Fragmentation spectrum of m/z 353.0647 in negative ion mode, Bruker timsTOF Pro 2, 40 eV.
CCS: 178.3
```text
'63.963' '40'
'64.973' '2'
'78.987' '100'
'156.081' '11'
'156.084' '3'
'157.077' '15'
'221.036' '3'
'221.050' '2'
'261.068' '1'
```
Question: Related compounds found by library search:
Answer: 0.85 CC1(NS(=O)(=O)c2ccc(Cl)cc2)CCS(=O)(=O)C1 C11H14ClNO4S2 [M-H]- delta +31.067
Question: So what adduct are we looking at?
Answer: [M-H]-
Question: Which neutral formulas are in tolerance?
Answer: C15H18N2O4S2 (+3.3 ppm), C14H14N2O9 (+5.8 ppm), C16H14F3N2O2P (-7.1 ppm); 134 CHNOPSFCl formulas within 10 ppm
Question: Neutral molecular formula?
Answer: C15H18N2O4S2
Question: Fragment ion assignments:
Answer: 78.987 CH3O2S-, 63.963 O2S-
Question: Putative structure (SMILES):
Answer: Cc1cnc2c(S(=O)(=O)NC3(C)CCS(=O)(=O)C3)cccc2c1
